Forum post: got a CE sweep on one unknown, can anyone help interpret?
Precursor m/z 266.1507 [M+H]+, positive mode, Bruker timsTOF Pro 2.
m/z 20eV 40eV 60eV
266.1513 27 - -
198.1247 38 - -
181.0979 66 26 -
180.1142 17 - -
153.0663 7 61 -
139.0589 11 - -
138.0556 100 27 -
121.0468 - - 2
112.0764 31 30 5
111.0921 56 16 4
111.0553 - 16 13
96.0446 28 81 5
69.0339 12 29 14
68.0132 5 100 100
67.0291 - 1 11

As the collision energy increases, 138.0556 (C7H8NO2+) gives way to 68.0132 (C3H2NO+) as the dominant ion.
Major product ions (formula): 198.1247 C9H16N3O2+; 181.0979 C9H13N2O2+; 180.1142 C9H14N3O+; 153.0663 C7H9N2O2+; 138.0556 C7H8NO2+; 112.0764 C6H10NO+; 111.0921 C6H11N2+; 111.0553 C5H7N2O+
So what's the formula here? C13H19N3O3
Report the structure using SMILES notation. CCc1noc(C)c1C(=O)NCCNC(=O)C1CC1
